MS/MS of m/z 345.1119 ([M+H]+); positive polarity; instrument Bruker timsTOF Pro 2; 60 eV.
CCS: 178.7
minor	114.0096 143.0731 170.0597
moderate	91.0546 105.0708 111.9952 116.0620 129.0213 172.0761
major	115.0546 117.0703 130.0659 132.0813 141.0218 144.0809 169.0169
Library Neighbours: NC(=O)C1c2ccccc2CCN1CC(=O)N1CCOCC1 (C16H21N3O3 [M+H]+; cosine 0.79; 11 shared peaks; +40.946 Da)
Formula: C17H17ClN4O2
Diagnostic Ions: 91.0546 = benzyl/tropylium
Smiles: NC(=O)C1Cc2ccccc2CN1CC(=O)Nc1ccc(Cl)cn1
